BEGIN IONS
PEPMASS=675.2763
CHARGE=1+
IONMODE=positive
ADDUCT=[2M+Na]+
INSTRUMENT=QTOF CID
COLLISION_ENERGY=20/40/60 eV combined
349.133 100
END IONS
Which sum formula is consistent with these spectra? C19H19FN2O2.
